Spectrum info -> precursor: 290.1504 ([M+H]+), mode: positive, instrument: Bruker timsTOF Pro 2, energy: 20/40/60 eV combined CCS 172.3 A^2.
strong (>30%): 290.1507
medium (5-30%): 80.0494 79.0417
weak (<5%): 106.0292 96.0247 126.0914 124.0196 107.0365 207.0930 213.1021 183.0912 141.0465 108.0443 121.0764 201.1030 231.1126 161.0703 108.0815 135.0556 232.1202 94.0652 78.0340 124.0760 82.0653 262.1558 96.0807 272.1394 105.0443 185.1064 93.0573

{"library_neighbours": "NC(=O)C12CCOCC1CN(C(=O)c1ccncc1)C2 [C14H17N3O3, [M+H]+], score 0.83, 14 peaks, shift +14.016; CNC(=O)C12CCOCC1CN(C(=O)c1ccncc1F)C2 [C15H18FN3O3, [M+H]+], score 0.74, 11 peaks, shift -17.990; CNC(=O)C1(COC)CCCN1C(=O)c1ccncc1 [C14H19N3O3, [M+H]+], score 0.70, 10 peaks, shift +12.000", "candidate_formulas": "C7H21ClFN7O2 (+0.7 ppm), C10H22F3N3OS (-1.5 ppm), C15H19N3O3 (+1.7 ppm), C9H20N7O2P (+5.2 ppm); 19 CHNOPSFCl formulas within 10 ppm", "formula": "C15H19N3O3", "groups": "amide; pyridine; pyrrolidine", "smiles": "CNC(=O)C12CCOCC1CN(C(=O)c1ccncc1)C2"}
